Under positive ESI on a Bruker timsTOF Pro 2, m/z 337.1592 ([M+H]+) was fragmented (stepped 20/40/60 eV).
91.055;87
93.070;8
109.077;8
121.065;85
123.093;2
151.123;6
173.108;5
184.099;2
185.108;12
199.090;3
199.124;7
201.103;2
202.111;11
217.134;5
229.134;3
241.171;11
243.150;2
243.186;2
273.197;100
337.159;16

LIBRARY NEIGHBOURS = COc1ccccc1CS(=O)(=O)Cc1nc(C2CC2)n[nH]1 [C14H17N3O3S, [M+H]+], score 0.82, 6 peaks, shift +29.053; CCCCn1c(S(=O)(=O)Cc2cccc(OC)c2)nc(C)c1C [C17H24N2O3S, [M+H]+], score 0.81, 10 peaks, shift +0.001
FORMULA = C17H24N2O3S
FRAGMENTS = 199.090 C9H15N2OS+; 151.123 C9H15N2+; 121.065 C8H9O+; 109.077 C6H9N2+; 93.070 C7H9+; 91.055 C7H7+
SMILES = CCCCn1c(S(=O)(=O)Cc2ccccc2OC)nc(C)c1C
